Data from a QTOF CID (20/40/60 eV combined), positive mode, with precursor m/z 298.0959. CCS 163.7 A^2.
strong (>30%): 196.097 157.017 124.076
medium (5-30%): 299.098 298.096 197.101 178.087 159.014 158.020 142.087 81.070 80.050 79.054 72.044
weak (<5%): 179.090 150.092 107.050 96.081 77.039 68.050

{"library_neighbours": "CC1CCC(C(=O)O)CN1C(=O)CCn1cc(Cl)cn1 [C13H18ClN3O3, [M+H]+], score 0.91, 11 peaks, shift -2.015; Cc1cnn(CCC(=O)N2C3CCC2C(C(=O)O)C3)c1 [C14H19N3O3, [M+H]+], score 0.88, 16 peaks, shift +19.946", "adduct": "[M+H]+", "formula": "C13H16ClN3O3", "precursor_ion": "C13H17ClN3O3+", "smiles": "n1cc(Cl)cn1CCC(=O)N1C2CCC1C(C(=O)O)C2", "name": "7-[3-(4-chloro-1H-pyrazol-1-yl)propanoyl]-7-azabicyclo[2.2.1]heptane-2-carboxylic acid"}
